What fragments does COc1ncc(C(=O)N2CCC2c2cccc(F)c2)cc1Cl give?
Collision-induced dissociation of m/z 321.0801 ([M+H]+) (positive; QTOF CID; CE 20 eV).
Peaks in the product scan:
123.0606 32
135.0606 30
156.0215 33
170.0009 999
199.0273 781
321.0799 82
